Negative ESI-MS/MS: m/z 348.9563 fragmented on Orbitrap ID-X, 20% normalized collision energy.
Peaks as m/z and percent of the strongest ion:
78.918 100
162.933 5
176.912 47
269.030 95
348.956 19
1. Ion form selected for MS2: [M-H]-
2. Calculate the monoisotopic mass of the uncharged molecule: 349.9649
3. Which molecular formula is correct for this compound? C10H9BrF2N4OS
4. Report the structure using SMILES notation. s1c(Br)cnc1NC(=O)Cn1nc(C(F)F)cc1C
